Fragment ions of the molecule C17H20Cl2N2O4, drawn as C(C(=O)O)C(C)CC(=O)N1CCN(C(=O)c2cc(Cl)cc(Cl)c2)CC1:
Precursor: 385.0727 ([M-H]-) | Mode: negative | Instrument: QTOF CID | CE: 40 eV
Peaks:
{"mass_to_charge": [127.0394,257.0273,83.0500,144.9623,121.0777,213.9805,126.0933,322.9955,211.1492], "intensity": [100,48,41,33,26,21,18,3,2], "annotation": ["C6H7O3-","C11H11Cl2N2O-","C5H7O-","C6H3Cl2-","C7H9N2-","","C7H12NO-","",""]}
